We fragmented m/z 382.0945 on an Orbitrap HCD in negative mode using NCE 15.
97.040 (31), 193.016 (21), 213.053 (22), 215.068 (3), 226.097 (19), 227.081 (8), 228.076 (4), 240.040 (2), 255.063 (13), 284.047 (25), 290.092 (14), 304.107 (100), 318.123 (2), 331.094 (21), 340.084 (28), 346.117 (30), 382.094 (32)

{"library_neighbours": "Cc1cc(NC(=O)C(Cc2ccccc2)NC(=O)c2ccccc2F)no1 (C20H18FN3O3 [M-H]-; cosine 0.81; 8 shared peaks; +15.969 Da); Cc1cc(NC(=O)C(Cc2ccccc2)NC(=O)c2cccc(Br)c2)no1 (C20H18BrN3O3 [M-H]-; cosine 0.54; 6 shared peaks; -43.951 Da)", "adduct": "[M-H]-", "formula": "C20H18ClN3O3", "neutral_losses": "ClH (hydrogen chloride) to 346.117", "smiles": "Cc1cc(NC(=O)C(Cc2ccccc2)NC(=O)c2ccccc2Cl)no1"}
